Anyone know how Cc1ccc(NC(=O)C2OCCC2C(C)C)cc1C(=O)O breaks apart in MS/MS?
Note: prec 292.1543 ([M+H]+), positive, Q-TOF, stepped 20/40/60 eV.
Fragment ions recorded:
Peak       m/z        Abundance  Ion
1          113.0966   100        C7H13O+
2          83.0863    33         C6H11+
3          95.0862    15         C7H11+
4          274.1451   8          C16H20NO3+
5          292.1555   4          C16H22NO4+
6          77.0396    3          C6H5+
7          132.0450   3          C8H6NO+
8          69.0707    3          C5H9+
Collision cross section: 172.1
